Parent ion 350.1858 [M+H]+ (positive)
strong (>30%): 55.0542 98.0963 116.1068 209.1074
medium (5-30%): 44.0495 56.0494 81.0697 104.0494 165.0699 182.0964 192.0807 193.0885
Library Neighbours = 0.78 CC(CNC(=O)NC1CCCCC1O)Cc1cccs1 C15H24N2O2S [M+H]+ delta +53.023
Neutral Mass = 349.1790
Formula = C21H23N3O2
Precursor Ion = C21H24N3O2+
Smiles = CC1CCC(O)CN1C(=O)Nc1c(-c2ccccc2)[nH]c2ccccc12
Instrument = Orbitrap ID-X, MSn scans merged into one pseudo-MS2
Collision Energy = merged NCE 20/30/40/60
